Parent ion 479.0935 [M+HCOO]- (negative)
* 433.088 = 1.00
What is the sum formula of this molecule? C19H23BrN4O3. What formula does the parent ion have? C20H24BrN4O5-. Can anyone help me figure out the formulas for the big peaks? 433.088 C19H22BrN4O3-. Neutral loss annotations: CH2O2 (formic acid from the adduct) to 433.088. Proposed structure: COc1nn(C)cc1C(=O)N1CCC(C(=O)Nc2ccc(Br)c(C)c2)CC1. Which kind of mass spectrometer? Orbitrap ID-X. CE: 15% (normalized).
